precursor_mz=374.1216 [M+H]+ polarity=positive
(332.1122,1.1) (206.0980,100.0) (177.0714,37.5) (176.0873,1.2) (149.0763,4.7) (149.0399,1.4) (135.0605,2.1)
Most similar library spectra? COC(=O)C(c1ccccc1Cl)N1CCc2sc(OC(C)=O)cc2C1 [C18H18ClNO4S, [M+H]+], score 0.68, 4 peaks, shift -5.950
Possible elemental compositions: C20H20FNO3S (-1.3 ppm), C17H21F2NO4S (-4.3 ppm), C11H19F3N5O4P (+4.4 ppm); 53 CHNOPSFCl formulas within 5 ppm
What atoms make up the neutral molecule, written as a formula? C20H20FNO3S
Top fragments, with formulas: 206.0980 C12H13FNO+, 177.0714 C11H10FO+, 149.0763 C10H10F+
Interpret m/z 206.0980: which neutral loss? C8H8O2S
Chemical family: Organoheterocyclic compounds > Thienopyridines
Which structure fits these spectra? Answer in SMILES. CC(=O)Oc1cc2c(s1)CCN(C(C(=O)C1CC1)c1ccccc1F)C2
Name: Prasugrel
Instrument: Orbitrap ID-X
Collision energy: NCE 30%
